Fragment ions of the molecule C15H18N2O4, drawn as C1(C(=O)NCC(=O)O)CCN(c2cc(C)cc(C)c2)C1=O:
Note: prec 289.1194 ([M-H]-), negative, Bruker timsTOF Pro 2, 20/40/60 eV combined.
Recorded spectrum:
# | ProductMz | RelativeIntensity | Annotation
:--- | :--- | :--- | :---
1 | 289.1192 | 0.41 | C15H17N2O4-
2 | 245.1297 | 0.06 | C14H17N2O2-
3 | 188.1076 | 0.04 | C12H14NO-
4 | 160.1136 | 0.03 | C11H14N-
5 | 100.0041 | 0.25 | C3H2NO3-
6 | 74.0249 | 1.00 | C2H4NO2-
CCS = 174.7
